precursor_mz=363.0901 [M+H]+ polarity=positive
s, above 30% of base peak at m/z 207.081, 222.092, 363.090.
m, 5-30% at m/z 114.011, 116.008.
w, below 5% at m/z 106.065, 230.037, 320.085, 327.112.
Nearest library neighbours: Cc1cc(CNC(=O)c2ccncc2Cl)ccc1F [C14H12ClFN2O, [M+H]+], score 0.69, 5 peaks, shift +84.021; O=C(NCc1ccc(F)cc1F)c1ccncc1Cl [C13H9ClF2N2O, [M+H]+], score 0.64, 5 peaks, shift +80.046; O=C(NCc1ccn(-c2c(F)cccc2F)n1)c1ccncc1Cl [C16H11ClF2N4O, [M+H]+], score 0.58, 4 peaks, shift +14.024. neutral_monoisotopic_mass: 362.0822. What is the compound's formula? C21H15ClN2O2. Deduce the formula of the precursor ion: C21H16ClN2O2+. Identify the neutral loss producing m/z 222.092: C6H4ClNO. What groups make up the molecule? amide; benzene ring; pyridine; furan; aryl chloride. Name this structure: N-[(1-benzofuran-2-yl)(phenyl)methyl]-3-chloropyridine-4-carboxamide. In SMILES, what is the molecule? O=C(NC(c1ccccc1)c1cc2ccccc2o1)c1ccncc1Cl. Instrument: Bruker timsTOF Pro 2. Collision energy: 20 eV. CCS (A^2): 192.2.
